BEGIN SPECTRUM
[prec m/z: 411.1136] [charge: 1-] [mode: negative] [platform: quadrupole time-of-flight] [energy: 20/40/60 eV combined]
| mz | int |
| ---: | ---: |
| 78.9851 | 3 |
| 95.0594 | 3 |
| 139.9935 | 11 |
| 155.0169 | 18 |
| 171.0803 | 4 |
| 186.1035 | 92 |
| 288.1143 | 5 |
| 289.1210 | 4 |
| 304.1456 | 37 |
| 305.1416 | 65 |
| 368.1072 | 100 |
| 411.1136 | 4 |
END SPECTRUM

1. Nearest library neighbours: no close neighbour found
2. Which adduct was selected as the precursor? [M-H]-
3. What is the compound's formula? C20H20N4O4S
4. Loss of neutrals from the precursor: CHNO (isocyanic acid) to 368.1072
5. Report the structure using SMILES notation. Cc1cc(C)n(-c2cccc(NC(=O)c3ccc(S(=O)(=O)CC(N)=O)cc3)c2)n1
